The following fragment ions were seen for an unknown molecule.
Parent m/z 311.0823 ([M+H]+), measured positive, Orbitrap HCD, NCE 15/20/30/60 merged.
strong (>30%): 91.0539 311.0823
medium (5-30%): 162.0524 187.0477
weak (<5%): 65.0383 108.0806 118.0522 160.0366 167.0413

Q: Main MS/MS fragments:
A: 162.0524 C7H7F3N+; 91.0539 C7H7+
Q: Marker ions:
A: 91.0539 = benzyl/tropylium
Q: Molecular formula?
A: C15H13F3N2S
Q: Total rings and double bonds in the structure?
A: 9
Q: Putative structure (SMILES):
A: FC(F)(F)c1cccc(NC(=S)NCc2ccccc2)c1
